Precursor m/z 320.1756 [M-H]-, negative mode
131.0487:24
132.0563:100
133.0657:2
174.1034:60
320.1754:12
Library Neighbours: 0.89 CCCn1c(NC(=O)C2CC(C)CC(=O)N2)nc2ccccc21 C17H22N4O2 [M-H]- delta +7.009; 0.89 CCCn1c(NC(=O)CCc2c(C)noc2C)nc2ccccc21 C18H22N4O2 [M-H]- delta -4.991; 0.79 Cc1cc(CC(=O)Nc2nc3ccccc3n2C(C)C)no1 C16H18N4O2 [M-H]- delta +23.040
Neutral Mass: 321.1841
Candidate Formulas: C13H20FN9 (+1.0 ppm), C12H27N5O3S (-1.8 ppm), C14H28ClN3O3 (+3.0 ppm), C20H23N3O (-3.8 ppm); 9 CHNOPSFCl formulas within 5 ppm
Formula: C20H23N3O
Smiles: C=CCc1cccc(CNc2nc3ccccc3n2CCC)c1O
Instrument: Orbitrap ID-X, MSn scans merged into one pseudo-MS2
Collision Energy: stepped or merged NCE 15/20/40/60
